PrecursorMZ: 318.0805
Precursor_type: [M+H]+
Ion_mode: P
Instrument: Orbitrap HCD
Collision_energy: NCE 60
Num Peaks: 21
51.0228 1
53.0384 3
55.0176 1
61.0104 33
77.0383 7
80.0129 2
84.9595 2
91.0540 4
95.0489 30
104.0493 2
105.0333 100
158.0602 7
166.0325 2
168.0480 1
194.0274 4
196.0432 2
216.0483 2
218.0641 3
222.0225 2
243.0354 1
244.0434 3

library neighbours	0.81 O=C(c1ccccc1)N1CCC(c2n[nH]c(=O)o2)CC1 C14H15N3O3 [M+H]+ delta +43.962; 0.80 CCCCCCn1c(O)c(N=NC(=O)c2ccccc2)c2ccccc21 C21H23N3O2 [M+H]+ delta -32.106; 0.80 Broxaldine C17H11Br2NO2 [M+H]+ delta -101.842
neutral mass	317.0722
formula	C16H15NO4S
fragments	194.0274 C9H8NO2S+, 158.0602 C10H8NO+, 105.0333 C7H5O+, 77.0383 C6H5+, 61.0104 C2H5S+
diagnostic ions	105.0333 = benzoyl; 77.0383 = phenyl
groups	carboxylic acid, lactam, ketone, thioether, benzene ring
smiles	O=C(O)CC1CC(C(=O)c2ccccc2)=C2SCCN2C1=O
